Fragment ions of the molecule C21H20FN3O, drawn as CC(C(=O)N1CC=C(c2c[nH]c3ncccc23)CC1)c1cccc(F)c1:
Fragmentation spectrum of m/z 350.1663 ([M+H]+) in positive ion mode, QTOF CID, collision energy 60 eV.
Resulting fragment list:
103.0547  168 "C8H7+",
119.0607  127 "C7H7N2+",
131.0609  176,
156.0687  442 "C10H8N2+",
169.0766  168,
171.0922  1000 "C11H11N2+",
198.1030  159 "C12H12N3+"
Collision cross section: 184.4
